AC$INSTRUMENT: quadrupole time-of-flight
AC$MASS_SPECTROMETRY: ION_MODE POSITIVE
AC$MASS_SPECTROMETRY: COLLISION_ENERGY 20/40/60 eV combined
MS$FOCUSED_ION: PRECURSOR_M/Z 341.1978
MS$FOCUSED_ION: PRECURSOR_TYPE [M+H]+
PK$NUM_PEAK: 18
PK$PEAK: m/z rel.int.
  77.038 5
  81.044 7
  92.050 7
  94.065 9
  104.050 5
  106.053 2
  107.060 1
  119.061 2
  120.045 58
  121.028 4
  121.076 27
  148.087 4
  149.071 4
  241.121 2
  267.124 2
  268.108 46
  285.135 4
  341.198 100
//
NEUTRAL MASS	340.1899
PRECURSOR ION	C19H25N4O2+
FRAGMENTS	268.108 C15H14N3O2+, 121.076 C7H9N2+, 120.045 C7H6NO+, 104.050 C7H6N+, 94.065 C6H8N+, 92.050 C6H6N+, 81.044 C4H5N2+, 77.038 C6H5+
DIAGNOSTIC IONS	77.038 = phenyl
FORMULA	C19H24N4O2
RDBE	10
GROUPS	amide, benzene ring, imidazole
SMILES	CCC(C)NC(=O)c1ccc(NC(=O)C2CCn3cncc3C2)cc1
